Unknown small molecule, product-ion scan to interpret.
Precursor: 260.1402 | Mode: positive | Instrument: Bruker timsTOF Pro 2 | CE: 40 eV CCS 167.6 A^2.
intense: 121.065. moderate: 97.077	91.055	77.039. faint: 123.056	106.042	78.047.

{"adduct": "[M+H]+", "formula": "C14H17N3O2", "smiles": "COc1ccc(CNC(=O)c2c(C)cnn2C)cc1"}
